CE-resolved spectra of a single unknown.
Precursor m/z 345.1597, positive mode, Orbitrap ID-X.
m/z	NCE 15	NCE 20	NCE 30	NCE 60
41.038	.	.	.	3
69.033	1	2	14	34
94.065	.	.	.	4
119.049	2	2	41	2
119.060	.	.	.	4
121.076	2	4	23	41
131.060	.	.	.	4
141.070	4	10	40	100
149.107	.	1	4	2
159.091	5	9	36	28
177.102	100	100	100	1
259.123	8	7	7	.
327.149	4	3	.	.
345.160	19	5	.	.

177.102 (C10H13N2O+) dominates at low energy and 141.070 (C11H9+) at high energy.
Question: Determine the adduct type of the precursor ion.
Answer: [M+H]+
Question: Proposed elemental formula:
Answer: C22H20N2O2
Question: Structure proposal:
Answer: c1ccc2c(CC(=O)N3CC(C)C(=O)Nc4ccccc43)cccc2c1
